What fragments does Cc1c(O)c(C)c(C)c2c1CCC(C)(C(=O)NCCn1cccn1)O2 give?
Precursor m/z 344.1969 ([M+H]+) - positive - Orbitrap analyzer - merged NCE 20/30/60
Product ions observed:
112.0756:100[C6H10NO+] 205.1225:94[C13H17O2+] 276.1599:45[C16H22NO3+] 190.0989:21[C12H14O2+] 344.1959:20[C19H26N3O3+] 72.0442:19[C3H6NO+] 166.0976:18[C8H12N3O+] 149.0961:13[C10H13O+] 69.0333:13[C4H5O+] 206.0926:9[C10H12N3O2+] 138.0661:8[C6H8N3O+] 187.1118:8[C13H15O+]
